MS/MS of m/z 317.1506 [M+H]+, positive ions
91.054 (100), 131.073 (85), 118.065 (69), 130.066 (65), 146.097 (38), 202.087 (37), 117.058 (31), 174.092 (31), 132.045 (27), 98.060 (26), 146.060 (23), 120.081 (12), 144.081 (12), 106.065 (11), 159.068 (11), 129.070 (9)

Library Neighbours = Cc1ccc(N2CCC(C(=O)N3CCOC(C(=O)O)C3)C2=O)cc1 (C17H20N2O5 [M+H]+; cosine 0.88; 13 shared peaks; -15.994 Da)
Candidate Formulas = C14H27ClF2OS (-1.9 ppm), C17H20N2O4 (+3.2 ppm), C14H24N2O4S (-7.4 ppm), C22H20O2 (-9.5 ppm); 46 CHNOPSFCl formulas within 10 ppm
Formula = C17H20N2O4
Precursor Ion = C17H21N2O4+
Fragments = 146.097 C10H12N+; 131.073 C9H9N+; 130.066 C9H8N+; 118.065 C8H8N+; 91.054 C7H7+
Groups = carboxylic acid, amide, lactam, benzene ring, pyrrolidine
Smiles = Cc1ccc(N2CCC(C(=O)N3CCC(C(=O)O)C3)C2=O)cc1
Instrument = Bruker timsTOF Pro 2
Collision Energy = 60 eV
Ccs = 176.3
